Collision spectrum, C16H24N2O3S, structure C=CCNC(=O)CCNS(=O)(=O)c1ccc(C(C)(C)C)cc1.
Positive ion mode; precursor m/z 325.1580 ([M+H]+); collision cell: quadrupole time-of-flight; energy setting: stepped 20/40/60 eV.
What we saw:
STRONG (30-100%)	105.0705, 133.1020, 181.0691, 197.0640, 226.0904, 325.1596
MEDIUM (5-30%)	91.0549, 117.0705, 118.0776, 161.1079, 166.0453, 307.1485
Collision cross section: 184.2
